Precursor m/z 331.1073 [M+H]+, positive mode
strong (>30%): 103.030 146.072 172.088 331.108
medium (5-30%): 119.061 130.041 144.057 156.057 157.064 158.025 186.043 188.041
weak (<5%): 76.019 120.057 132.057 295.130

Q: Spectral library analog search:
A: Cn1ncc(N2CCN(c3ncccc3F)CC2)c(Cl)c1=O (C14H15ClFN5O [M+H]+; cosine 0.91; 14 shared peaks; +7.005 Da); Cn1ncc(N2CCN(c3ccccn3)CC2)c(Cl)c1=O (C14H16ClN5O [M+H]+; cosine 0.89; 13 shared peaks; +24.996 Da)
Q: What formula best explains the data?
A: C15H15ClN6O
Q: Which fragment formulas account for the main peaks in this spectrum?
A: 295.130 C15H15N6O+, 186.043 C7H9ClN3O+, 172.088 C10H10N3+, 156.057 C9H6N3+, 146.072 C8H8N3+, 130.041 C7H4N3+, 119.061 C7H7N2+, 103.030 C6H3N2+
Q: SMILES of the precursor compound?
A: Cn1ncc(N2CCN(c3cc(C#N)ccn3)CC2)c(Cl)c1=O
Q: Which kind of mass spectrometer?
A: Bruker timsTOF Pro 2
Q: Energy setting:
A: stepped 20/40/60 eV
Q: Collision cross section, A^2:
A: 179.0
